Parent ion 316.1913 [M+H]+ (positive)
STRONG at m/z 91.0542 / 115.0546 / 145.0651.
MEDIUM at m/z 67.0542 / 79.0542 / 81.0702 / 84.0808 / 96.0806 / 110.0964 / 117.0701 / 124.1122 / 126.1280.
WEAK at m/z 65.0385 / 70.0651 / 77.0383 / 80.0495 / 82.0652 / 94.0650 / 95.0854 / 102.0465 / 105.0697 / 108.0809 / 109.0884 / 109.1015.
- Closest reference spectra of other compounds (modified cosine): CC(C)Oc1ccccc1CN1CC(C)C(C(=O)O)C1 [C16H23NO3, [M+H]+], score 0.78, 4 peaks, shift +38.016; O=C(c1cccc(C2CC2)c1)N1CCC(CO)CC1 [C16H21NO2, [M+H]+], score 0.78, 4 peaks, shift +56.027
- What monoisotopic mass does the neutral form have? 315.1834
- From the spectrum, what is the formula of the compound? C19H25NO3
- Canonical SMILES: Cc1ccc2c(CC(=O)N3CCC(O)CC(C)(C)C3)coc2c1
- Instrument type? Bruker timsTOF Pro 2
- Energy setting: 60 eV
- CCS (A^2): 177.3
